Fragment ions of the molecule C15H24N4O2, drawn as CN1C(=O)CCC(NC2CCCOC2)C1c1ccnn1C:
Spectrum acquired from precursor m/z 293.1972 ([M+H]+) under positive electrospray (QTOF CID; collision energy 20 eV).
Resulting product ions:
85.065 | 8; 150.104 | 3; 166.087 | 3; 168.103 | 11; 178.098 | 35; 190.097 | 3; 192.114 | 6; 208.145 | 10; 209.143 | 3; 216.114 | 3; 220.145 | 21; 244.145 | 12; 262.155 | 100; 293.198 | 73
CCS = 169.6
